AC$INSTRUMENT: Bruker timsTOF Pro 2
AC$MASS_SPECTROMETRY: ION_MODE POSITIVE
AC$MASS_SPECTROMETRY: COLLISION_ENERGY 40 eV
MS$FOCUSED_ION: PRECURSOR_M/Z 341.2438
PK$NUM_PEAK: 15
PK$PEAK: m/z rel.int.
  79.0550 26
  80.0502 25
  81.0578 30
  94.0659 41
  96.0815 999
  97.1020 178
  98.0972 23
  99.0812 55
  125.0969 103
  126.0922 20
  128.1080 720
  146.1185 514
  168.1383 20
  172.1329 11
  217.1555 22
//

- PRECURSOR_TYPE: [M+H]+
- Monoisotopic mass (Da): 340.2362
- List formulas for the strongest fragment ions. 146.1185 C7H16NO2+, 128.1080 C7H14NO+, 125.0969 C8H13O+, 97.1020 C7H13+, 96.0815 C6H10N+
- Product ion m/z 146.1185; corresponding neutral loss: C11H17NO2
- State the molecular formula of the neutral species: C18H32N2O4
- Substructure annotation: amide, alcohol, methoxy, piperidine
- Which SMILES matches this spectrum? O=C(CC1CCCCC1)NC(C)C(=O)N1CCC(O)(COC)CC1
- Any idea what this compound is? 2-cyclohexyl-N-{1-[4-hydroxy-4-(methoxymethyl)piperidin-1-yl]-1-oxopropan-2-yl}acetamide
